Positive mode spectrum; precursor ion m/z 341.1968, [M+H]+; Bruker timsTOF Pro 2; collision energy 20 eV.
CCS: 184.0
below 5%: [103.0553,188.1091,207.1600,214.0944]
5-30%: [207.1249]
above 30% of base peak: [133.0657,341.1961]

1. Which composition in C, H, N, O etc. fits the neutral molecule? C19H24N4O2
2. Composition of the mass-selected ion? C19H25N4O2+
3. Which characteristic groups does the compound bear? methoxy; tertiary amine; benzene ring; pyrrolidine
4. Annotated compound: 3-cyclopropyl-5-[(2S,4R)-1-[(2,3-dihydro-1-benzofuran-5-yl)methyl]-4-methoxypyrrolidin-2-yl]-1H-1,2,4-triazole
5. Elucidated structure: COC1CC(c2nc(C3CC3)n[nH]2)N(Cc2ccc3c(c2)CCO3)C1
